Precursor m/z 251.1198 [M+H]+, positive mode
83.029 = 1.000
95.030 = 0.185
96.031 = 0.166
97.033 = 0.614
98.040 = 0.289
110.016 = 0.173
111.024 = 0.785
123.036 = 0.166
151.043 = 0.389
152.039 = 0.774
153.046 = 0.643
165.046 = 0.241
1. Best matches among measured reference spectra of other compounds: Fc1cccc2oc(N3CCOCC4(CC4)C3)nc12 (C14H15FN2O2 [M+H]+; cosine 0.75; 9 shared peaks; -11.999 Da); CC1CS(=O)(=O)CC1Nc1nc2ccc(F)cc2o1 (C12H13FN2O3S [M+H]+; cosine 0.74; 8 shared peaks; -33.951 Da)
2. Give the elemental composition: C13H15FN2O2
3. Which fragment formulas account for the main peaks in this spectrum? 165.046 C8H6FN2O+; 153.046 C7H6FN2O+; 152.039 C7H5FN2O+; 123.036 C6H4FN2+
4. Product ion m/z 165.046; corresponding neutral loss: C5H10O
5. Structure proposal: CC1CN(c2nc3cc(F)ccc3o2)C(C)CO1
6. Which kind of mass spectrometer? Bruker timsTOF Pro 2
7. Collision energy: 60 eV
8. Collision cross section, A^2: 154.8
